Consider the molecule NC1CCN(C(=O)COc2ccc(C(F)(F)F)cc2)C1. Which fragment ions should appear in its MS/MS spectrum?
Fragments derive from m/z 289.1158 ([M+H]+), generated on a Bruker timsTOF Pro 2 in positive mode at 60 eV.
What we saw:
{145.026, 100%} C7H4F3+
{127.036, 17%}
{95.030, 10%}
{125.021, 5%}
{173.033, 3%}
{82.066, 3%} C5H8N+
{85.077, 2%} C4H9N2+
